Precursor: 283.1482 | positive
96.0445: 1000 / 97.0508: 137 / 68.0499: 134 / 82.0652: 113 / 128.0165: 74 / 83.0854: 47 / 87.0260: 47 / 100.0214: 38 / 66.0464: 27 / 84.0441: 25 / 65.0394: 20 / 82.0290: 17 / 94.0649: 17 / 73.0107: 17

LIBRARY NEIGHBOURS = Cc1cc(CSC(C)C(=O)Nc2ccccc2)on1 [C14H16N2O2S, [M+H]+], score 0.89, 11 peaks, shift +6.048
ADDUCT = [M+H]+
FORMULA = C14H22N2O2S
RDBE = 5
SMILES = Cc1cc(CSC(C)C(=O)NC2CCCCC2)on1
INSTRUMENT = Bruker timsTOF Pro 2
COLLISION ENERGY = 60 eV
CCS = 164.6
